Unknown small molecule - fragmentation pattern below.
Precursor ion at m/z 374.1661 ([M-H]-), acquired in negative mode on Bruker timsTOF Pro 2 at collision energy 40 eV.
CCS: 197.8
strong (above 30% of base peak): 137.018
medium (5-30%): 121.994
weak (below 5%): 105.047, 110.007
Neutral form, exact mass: 375.1729. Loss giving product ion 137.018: C12H19N3O2. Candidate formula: C18H25N5O2S. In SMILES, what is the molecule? Cc1cn2cc(C(=O)NC3CC4CCC(C3)N4CC(=O)N(C)C)sc2n1.
